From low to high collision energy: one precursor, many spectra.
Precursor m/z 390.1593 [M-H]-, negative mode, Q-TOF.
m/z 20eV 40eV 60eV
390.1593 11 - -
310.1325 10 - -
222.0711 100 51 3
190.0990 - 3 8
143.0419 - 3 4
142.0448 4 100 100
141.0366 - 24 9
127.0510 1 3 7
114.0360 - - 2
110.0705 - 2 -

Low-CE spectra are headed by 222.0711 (C10H12N3OS-); high-CE spectra are headed by 142.0448 (C5H8N3S-).
1. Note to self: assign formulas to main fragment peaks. 222.0711 C10H12N3OS-; 142.0448 C5H8N3S-; 141.0366 C7H9OS-
2. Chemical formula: C18H25N5O3S
3. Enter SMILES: CC(C)c1nnc(SCCCN2C(=O)NC(C)(C)C2=O)n1Cc1ccco1
